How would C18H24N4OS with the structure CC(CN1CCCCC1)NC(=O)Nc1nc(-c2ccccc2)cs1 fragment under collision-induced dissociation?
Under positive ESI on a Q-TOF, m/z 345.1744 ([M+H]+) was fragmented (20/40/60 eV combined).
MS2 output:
tall, over 30%: m/z 169.134 [C9H17N2O+], 177.049 [C9H9N2S+]
medium, 5 to 30%: m/z 126.128 [C8H16N+], 135.027, 203.028 [C10H7N2OS+], 345.175 [C18H25N4OS+]
short, up to 5%: m/z 91.055 [C7H7+], 113.071 [C5H9N2O+], 143.155 [C8H19N2+], 260.086 [C13H14N3OS+]
CCS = 185.2
